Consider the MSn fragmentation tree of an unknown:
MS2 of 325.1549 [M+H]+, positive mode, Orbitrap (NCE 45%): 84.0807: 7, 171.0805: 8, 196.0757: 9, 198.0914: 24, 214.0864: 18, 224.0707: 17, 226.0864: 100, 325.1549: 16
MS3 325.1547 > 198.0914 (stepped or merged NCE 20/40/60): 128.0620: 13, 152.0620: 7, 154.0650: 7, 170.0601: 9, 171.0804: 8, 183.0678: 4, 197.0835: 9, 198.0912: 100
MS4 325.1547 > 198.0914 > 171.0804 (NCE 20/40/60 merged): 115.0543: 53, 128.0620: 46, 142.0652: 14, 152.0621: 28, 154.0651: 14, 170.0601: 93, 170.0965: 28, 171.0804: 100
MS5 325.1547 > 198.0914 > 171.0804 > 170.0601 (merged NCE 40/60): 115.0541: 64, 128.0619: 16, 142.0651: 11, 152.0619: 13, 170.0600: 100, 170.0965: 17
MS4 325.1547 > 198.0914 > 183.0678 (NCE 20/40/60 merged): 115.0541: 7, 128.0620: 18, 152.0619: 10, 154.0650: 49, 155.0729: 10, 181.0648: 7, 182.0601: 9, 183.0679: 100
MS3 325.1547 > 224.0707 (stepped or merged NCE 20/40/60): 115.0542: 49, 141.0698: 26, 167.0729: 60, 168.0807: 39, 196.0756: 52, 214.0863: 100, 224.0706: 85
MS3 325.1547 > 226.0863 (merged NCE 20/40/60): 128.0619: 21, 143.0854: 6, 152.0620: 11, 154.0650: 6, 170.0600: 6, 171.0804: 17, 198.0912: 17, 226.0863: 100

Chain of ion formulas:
C19H21N2O3+ -(C6H9NO2)-> C13H12NO+ -(CHN)-> C12H11O+
C19H21N2O3+ -(C6H9NO2)-> C13H12NO+ -(CH3)-> C12H9NO+
C19H21N2O3+ -(C5H11NO)-> C14H10NO2+
C19H21N2O3+ -(C5H9NO)-> C14H12NO2+
Elemental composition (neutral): C19H20N2O3
Assigned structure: O=C(c1cncc(-c2ccc3c(c2)CCO3)c1)N1CCCC1CO
